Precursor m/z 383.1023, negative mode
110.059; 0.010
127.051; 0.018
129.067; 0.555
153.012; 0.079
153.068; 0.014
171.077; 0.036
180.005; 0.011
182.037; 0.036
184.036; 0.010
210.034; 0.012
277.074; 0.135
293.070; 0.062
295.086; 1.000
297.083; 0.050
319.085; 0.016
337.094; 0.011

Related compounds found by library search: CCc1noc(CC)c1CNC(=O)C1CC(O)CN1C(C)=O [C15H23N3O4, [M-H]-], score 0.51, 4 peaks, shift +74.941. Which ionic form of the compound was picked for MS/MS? [M+HCOO]-. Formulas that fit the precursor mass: C17H14F4N2O (-0.4 ppm), C16H19ClN2O4 (+2.3 ppm), C13H23Cl2F3O2 (+4.1 ppm), C22H14N2O2 (-4.2 ppm); 82 CHNOPSFCl formulas within 10 ppm. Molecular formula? C16H19ClN2O4. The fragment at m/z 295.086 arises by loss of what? C3H4O3. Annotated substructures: amide; alcohol; benzene ring; pyrrolidine; aryl chloride. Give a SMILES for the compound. CC(=O)N1CC(O)CC1C(=O)NCc1cc(Cl)cc2c1OCC2. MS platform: Bruker timsTOF Pro 2. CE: 40 eV. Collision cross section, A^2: 189.5.
